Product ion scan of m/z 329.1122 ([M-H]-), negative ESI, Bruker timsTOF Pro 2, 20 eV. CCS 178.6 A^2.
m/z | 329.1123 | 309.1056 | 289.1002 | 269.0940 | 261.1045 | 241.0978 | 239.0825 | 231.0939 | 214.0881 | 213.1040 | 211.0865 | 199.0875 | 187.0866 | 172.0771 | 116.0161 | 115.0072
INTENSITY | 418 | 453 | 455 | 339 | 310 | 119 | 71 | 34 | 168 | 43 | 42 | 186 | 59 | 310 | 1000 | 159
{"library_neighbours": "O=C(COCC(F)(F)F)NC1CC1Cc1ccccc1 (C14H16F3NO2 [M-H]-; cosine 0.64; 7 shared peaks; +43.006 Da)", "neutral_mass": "330.1191", "formula": "C15H17F3N2O3", "precursor_ion": "C15H16F3N2O3-", "smiles": "CC(NC(=O)COCC(F)(F)F)c1ccc2c(c1)CCC(=O)N2"}
